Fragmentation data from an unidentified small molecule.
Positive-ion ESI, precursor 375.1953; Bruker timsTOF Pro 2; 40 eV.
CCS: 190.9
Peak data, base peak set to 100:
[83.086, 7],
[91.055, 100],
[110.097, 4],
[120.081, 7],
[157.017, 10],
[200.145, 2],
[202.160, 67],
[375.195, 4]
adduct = [M+H]+
neutral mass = 374.1873
precursor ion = C20H28ClN4O+
fragments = 202.160 C14H20N+; 157.017 C6H6ClN2O+; 120.081 C8H10N+; 91.055 C7H7+; 83.086 C6H11+
diagnostic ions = 91.055 = benzyl/tropylium
formula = C20H27ClN4O
rdbe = 9
groups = amide; tertiary amine; benzene ring; piperidine; pyrazole; aryl chloride
smiles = Cc1c(Cl)c(C(=O)NC2CCN(Cc3ccccc3)CC2(C)C)nn1C
